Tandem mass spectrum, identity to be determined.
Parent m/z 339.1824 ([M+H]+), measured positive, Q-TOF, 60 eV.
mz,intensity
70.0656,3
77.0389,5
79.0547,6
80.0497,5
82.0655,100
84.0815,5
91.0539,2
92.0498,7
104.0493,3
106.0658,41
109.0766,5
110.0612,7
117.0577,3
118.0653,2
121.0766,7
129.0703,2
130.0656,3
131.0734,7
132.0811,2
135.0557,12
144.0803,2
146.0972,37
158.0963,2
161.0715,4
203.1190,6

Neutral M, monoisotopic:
338.1743
Determine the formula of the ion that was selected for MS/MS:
C19H23N4O2+
Assign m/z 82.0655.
C5H8N+
Formula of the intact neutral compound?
C19H22N4O2
Rings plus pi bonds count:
11
Identify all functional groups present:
amide, tertiary amine, benzene ring, pyridine, pyrrolidine
Can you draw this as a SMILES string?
Cc1cccc(NC(=O)C2CCCN2CC(=O)Nc2ccccc2)n1
